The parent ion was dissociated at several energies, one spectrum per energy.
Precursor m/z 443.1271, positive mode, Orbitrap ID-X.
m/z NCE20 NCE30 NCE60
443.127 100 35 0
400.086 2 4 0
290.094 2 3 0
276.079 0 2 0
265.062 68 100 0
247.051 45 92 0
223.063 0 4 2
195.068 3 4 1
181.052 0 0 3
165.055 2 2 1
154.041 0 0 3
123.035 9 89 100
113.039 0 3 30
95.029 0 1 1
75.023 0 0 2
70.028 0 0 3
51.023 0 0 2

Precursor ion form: [M+H]+. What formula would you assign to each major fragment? 247.051 C12H8FN2O3+. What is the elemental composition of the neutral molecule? C22H20ClFN4O3. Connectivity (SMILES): COc1cc(=O)n(-c2ccc(F)cc2)nc1C(=O)N1CCN(c2cccc(Cl)c2)CC1.
